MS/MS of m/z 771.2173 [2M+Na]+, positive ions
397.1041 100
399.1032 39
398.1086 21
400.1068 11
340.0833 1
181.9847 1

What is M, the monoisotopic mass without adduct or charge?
374.1146
Which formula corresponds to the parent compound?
C18H19ClN4O3
What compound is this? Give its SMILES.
COC1CC(c2nnc(C)o2)N(C(=O)Cn2ccc3ccc(Cl)cc32)C1
Instrument:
Bruker timsTOF Pro 2
Energy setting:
60 eV
CCS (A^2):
255.6
